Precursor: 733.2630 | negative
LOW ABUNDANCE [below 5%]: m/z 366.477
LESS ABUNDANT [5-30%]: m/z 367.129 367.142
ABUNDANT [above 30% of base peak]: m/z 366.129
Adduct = [2M-H]-
Neutral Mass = 367.1366
Formula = C17H22FN3O3S
Instrument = Bruker timsTOF Pro 2
Collision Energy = 20 eV
Ccs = 260.8
